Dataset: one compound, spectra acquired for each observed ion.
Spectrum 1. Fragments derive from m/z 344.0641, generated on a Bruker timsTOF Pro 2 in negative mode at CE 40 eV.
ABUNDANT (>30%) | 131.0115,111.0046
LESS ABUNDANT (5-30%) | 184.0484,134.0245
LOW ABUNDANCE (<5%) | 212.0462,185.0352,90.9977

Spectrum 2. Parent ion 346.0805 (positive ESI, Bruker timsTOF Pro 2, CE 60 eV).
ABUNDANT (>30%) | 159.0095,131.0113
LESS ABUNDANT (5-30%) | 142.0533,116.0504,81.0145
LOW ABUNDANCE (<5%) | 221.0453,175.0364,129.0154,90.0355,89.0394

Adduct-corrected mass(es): 345.0714 from 344.0641 as [M-H]-; 345.0732 from 346.0805 as [M+H]+.
- Composition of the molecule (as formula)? C17H10F3N3O2
- Product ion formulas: from the [M+H]+ precursor, 221.0453 C12H6F3N+; 131.0113 C6H2F3+
- Predicted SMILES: O=C(Nc1cccc(Oc2cccnn2)c1)c1cc(F)c(F)c(F)c1
